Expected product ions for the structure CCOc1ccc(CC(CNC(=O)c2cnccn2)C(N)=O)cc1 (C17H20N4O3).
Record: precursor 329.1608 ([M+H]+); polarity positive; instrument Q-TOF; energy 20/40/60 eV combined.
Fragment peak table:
strong (>30%): 189.091 [C12H13O2+]
medium (5-30%): 144.044 [C9H6NO+] 184.082 144.113 156.150 316.153 139.100 187.126
CCS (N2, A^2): 267.9
